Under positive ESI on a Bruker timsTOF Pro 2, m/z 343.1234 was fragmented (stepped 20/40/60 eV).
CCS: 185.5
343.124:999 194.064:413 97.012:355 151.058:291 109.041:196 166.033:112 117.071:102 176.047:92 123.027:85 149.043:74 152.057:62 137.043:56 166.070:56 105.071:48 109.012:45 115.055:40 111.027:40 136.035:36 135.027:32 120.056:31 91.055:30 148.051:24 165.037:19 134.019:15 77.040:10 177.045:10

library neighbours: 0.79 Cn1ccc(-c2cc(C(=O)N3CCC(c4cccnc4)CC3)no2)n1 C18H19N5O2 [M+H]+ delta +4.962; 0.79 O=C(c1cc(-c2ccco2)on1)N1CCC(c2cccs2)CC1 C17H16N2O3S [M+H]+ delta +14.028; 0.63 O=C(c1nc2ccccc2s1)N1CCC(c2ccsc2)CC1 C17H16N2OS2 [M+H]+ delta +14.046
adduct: [M+H]+
formula: C17H18N4O2S
smiles: Cn1ccc(-c2cc(C(=O)N3CCC(c4ccsc4)CC3)no2)n1
